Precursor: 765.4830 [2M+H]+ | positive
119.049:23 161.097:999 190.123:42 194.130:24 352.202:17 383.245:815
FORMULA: C22H30N4O2
FRAGMENTS: 383.245 C22H31N4O2+; 190.123 C12H16NO+; 161.097 C11H13O+
SMILES: Cc1c(C2C(CNCc3cccc4c3OC(C)(C)C4)CC(=O)N2C)cnn1C
INSTRUMENT: Bruker timsTOF Pro 2
COLLISION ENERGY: stepped 20/40/60 eV
CCS: 283.5
